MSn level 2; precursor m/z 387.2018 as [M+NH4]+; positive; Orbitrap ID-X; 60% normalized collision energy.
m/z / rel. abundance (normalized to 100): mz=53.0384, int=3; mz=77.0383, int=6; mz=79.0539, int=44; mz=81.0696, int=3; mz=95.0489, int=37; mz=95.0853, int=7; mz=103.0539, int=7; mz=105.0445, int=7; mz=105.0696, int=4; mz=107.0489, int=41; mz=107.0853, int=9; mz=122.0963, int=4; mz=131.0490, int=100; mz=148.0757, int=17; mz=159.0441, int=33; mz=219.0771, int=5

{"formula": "C20H23N3O4", "fragments": "131.0490 C9H7O+, 107.0489 C7H7O+, 79.0539 C6H7+", "groups": "imide; nitrile; urea; benzene ring", "smiles": "N#CC1(CCCN2C(=O)NC3(CCOc4ccccc43)C2=O)CCOCC1"}
